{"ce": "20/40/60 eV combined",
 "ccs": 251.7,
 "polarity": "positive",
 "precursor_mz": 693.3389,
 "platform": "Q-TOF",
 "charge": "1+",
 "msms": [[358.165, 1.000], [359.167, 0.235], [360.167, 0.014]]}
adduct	[2M+Na]+
formula	C19H21N5O
